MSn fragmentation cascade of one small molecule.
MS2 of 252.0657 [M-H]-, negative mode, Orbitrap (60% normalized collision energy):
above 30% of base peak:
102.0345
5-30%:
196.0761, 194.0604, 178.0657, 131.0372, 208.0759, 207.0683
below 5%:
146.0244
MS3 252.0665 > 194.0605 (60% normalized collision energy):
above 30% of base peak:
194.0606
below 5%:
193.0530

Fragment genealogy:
C15H10NO3- -(C2H2O2)-> C13H8NO-
{"formula": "C15H11NO3", "class": "Benzoquinolines", "name": "Cridanimod", "smiles": "O=C(O)Cn1c2ccccc2c(=O)c2ccccc21"}
